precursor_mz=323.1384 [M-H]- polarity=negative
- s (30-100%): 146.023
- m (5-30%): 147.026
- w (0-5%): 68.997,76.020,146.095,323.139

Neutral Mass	324.1449
Formula	C17H19F3N2O
Smiles	O=C(NC1CC2CC1C1CCCC21)c1ccc(C(F)(F)F)nc1
Instrument	Bruker timsTOF Pro 2
Collision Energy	40 eV
Ccs	177.4
